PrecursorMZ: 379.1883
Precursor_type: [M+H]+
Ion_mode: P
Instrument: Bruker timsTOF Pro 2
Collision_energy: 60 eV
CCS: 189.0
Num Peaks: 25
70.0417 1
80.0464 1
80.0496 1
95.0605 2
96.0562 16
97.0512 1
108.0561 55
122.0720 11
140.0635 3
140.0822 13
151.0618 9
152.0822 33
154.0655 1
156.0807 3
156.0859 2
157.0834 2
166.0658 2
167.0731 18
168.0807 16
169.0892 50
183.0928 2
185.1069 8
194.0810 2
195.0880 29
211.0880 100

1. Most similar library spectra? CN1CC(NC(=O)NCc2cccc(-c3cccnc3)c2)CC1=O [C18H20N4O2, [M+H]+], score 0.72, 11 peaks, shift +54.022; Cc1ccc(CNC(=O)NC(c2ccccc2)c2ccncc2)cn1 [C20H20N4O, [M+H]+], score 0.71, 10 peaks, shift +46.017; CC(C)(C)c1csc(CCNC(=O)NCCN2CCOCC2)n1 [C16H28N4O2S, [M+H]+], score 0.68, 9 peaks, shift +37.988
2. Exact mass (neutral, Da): 378.1804
3. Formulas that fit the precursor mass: C20H22N6O2 (+1.6 ppm), C19H35ClOS2 (-2.0 ppm), C16H27FN2O7 (+2.1 ppm), C17H26N6O2S (-7.3 ppm), C12H29F3N6S2 (-9.8 ppm); 82 CHNOPSFCl formulas within 10 ppm
4. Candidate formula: C20H22N6O2
5. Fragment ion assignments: 211.0880 C13H11N2O+, 195.0880 C8H11N4O2+, 169.0892 C12H11N+, 152.0822 C7H10N3O+, 108.0561 C5H6N3+
6. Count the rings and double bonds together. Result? 13
7. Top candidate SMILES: O=C(NCc1ccc(-c2ccncc2)cc1)NCc1nnc2n1CCOCC2
